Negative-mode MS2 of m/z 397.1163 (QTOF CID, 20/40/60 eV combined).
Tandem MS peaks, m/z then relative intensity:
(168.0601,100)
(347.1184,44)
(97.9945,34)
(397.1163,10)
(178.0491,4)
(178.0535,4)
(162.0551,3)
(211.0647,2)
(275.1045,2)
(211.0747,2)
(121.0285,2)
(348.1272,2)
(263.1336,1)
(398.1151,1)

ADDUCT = [M-H]-
FORMULA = C17H20F2N4O3S
SMILES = COc1ccc(CNC(=O)N2CCN(c3nccs3)CC2)c(OC(F)F)c1
